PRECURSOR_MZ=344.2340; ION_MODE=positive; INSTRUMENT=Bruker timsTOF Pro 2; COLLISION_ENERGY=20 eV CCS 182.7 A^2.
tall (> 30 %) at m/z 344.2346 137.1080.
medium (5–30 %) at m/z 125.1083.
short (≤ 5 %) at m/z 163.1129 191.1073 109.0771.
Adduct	[M+H]+
Formula	C20H29N3O2
Name	N-[(1-ethyl-3,5-dimethyl-1H-pyrazol-4-yl)methyl]-3-(2-methoxyphenyl)-2,2-dimethylpropanamide
Smiles	CCn1nc(C)c(CNC(=O)C(C)(C)Cc2ccccc2OC)c1C
